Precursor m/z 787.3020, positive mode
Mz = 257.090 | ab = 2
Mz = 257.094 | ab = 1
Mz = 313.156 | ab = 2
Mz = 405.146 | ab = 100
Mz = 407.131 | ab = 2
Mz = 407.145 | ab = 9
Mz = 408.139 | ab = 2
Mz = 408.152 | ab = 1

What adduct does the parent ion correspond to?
[2M+Na]+
MONOISOTOPIC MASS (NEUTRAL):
382.1562
Elemental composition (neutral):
C18H26N2O5S
SMILES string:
c1cc(C(C)NC(=O)C(CCCC)N2CCCS2(=O)=O)cc2c1OCO2
Instrument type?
Bruker timsTOF Pro 2
CE:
60 eV
Collision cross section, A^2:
271.9
